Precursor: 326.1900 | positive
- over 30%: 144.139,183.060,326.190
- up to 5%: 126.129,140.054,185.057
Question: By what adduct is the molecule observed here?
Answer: [M+H]+
Question: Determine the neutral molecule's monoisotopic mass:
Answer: 325.1824
Question: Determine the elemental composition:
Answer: C16H27N3O2S
Question: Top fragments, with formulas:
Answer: 183.060 C8H11N2OS+, 144.139 C8H18NO+, 126.129 C8H16N+
Question: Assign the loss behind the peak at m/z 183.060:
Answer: C8H17NO
Question: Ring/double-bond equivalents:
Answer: 5
Question: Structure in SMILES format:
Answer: c1sc(CCCNC(=O)N(C)CC2CCCCC2O)nc1C
Question: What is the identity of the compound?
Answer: 1-[(2-hydroxycyclohexyl)methyl]-1-methyl-3-[3-(4-methyl-1,3-thiazol-2-yl)propyl]urea
Question: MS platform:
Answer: Bruker timsTOF Pro 2
Question: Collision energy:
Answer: 20 eV
Question: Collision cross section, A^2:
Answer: 179.2
